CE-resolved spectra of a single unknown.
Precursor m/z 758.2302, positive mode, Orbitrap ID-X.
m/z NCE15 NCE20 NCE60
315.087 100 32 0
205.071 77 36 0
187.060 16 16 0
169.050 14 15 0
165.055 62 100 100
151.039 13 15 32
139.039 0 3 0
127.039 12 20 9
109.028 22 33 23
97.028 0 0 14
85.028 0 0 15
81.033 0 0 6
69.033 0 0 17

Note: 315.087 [C17H15O6+] is the top peak at low CE, replaced by 165.055 [C9H9O3+] once the energy is high.
{"adduct": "[M+H]+", "fragments": "315.087 C17H15O6+; 205.071 C8H13O6+; 187.060 C8H11O5+; 169.050 C8H9O4+; 165.055 C9H9O3+; 151.039 C8H7O3+; 127.039 C6H7O3+; 109.028 C6H5O2+", "formula": "C36H39NO17", "class": "Phenylpropanoids and polyketides > Tannins > Hydrolyzable tannins", "name": "Amidepsine I", "smiles": "COc1cc(C)c(C(=O)Oc2cc(C)c(C(=O)Oc3cc(C)c(C(=O)NC(C)C(=O)O)c(O)c3)c(OC3OC(CO)C(O)C(O)C3OC(C)=O)c2)c(O)c1"}
